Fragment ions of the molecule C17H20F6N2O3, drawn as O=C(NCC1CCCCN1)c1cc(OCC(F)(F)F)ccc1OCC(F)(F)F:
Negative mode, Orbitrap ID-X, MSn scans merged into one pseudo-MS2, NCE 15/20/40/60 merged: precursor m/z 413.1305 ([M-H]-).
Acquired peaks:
large: 270.1001 290.1064
medium: 146.0244 159.0321 164.0149 192.0095 353.1108 [C17H16F3N2O3-] 373.1170 [C17H17F4N2O3-]
small: 41.9983 [CNO-] 69.0342 [C4H5O-] 79.0187 [C5H3O-] 107.0138 117.0219 125.0240 135.0083 174.0187 179.0818 185.0352 241.0975 269.0922
